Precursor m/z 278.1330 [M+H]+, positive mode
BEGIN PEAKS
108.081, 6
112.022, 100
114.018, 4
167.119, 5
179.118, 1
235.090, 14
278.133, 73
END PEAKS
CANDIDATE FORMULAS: C12H24NO2PS (-2.9 ppm), C14H19N3OS (+3.0 ppm), C19H16FN (-3.4 ppm), C13H21ClFNO2 (+4.5 ppm), C7H16FN9S (+8.6 ppm); 20 CHNOPSFCl formulas within 10 ppm
FORMULA: C14H19N3OS
FRAGMENTS: 235.090 C12H15N2OS+; 167.119 C9H15N2O+; 112.022 C5H6NS+; 108.081 C7H10N+
SMILES: CN(CCc1nccs1)C(=O)C1(C#N)CCCCC1
NAME: 1-cyano-N-methyl-N-[2-(1,3-thiazol-2-yl)ethyl]cyclohexane-1-carboxamide
INSTRUMENT: Bruker timsTOF Pro 2
COLLISION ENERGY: 20 eV
CCS: 165.9
